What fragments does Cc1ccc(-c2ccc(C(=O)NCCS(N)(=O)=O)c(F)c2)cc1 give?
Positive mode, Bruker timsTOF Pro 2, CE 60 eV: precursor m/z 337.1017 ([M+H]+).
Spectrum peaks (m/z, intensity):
>30%: m/z 165.0703, 170.0530
5-30%: m/z 183.0608, 184.0682, 185.0762, 213.0715
<5%: m/z 152.0622, 169.0455
CCS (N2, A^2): 180.4
